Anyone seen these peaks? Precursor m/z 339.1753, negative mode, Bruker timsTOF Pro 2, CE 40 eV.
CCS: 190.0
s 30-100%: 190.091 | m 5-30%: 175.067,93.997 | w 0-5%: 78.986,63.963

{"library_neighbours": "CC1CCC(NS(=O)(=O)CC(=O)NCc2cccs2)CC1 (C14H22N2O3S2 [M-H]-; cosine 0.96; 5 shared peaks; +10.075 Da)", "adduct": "[M-H]-", "neutral_mass": "340.1821", "formula": "C17H28N2O3S", "rdbe": "5", "smiles": "CC1CCC(NS(=O)(=O)CC(=O)NC2C3C4CCC(C4)C23)CC1", "name": "2-[(4-methylcyclohexyl)sulfamoyl]-N-{tricyclo[3.2.1.0,2,4]octan-3-yl}acetamide"}
